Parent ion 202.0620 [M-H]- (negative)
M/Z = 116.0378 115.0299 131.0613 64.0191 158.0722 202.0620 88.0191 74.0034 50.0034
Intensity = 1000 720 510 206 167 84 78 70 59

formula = C10H9N3O2
smiles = Cn1cc(-c2ncccc2C(=O)O)cn1
instrument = Orbitrap ID-X, MSn scans merged into one pseudo-MS2
collision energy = NCE 15/20/40/60 merged
